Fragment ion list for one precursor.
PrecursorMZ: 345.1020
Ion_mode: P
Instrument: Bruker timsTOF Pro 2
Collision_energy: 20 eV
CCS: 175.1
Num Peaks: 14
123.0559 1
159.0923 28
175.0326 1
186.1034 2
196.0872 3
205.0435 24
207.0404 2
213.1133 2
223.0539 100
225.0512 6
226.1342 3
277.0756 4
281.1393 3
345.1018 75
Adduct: [M+H]+
Neutral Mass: 344.0943
Precursor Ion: C16H17N4O3S+
Fragments: 223.0539 C10H11N2O2S+; 205.0435 C10H9N2OS+; 159.0923 C10H11N2+
Formula: C16H16N4O3S
Rdbe: 11
Groups: sulfone, benzene ring, imidazole
Smiles: Cc1ccccc1-n1ccnc1S(=O)(=O)Cc1noc(C2CC2)n1
